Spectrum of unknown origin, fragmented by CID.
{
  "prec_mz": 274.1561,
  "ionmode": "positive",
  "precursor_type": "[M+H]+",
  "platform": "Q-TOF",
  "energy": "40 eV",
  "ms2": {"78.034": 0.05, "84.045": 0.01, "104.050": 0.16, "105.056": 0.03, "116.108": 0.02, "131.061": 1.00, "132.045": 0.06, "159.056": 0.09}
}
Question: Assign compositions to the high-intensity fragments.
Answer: 159.056 C9H7N2O+; 131.061 C8H7N2+; 104.050 C7H6N+; 78.034 C5H4N+
Question: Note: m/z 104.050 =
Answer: C7H6N+
Question: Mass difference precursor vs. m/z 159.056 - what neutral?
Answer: C6H13NO
Question: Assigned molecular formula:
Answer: C15H19N3O2
Question: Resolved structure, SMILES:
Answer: C1(C)CN(C(=O)Cc2cnn3ccccc23)CCCO1
